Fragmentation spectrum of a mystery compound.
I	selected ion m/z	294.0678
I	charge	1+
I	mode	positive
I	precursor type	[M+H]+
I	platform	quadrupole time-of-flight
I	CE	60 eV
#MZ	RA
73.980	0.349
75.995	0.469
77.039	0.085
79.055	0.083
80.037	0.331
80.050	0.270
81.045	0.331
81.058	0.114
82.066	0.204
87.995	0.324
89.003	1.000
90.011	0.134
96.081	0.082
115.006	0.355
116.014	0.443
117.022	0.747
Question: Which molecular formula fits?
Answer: C10H16ClN3O3S
Question: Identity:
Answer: 1-[(4-chloro-1-methyl-1H-pyrazol-5-yl)sulfonyl]-4,4-dimethylpyrrolidin-3-ol
Question: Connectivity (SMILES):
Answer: Cn1ncc(Cl)c1S(=O)(=O)N1CC(O)C(C)(C)C1
